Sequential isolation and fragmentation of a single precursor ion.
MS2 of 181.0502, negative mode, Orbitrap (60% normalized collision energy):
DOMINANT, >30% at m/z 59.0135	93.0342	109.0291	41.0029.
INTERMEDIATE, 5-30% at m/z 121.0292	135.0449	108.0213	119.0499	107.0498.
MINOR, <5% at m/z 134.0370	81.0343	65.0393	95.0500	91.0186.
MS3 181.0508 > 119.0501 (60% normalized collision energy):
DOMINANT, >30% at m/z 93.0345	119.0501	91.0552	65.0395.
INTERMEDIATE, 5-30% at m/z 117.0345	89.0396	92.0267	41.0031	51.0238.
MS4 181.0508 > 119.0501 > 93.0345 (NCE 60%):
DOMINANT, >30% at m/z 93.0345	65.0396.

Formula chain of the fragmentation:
C9H9O4- -(CH2O3)-> C8H7O- -(C2H2)-> C6H5O-
Which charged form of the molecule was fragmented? [M-H]-. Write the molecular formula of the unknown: C9H10O4. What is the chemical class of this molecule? Phenylpropanoids and polyketides > Phenylpropanoic acids. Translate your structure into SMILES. O=C(O)CCc1ccc(O)c(O)c1. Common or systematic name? Dihydrocaffeic acid.
